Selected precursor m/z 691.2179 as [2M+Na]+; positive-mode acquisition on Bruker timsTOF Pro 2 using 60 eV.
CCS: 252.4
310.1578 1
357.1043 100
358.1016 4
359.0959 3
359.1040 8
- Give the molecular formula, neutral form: C20H18N2OS
